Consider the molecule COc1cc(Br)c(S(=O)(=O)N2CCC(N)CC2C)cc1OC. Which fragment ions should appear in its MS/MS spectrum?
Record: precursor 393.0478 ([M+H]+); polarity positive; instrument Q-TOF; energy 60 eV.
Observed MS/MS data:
high (30-100%): 78.046 [C6H6+]; 93.034; 108.057 [C7H8O+]; 171.953 [C6H5BrO+]; 186.976 [C7H8BrO+]; 187.948; 202.971 [C7H8BrO2+]; 214.971 [C8H8BrO2+]. mid (5-30%): 79.055 [C6H7+]; 154.949 [C6H4Br+]; 169.938; 199.946 [C7H5BrO2+].
Ion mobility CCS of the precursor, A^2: 181.1
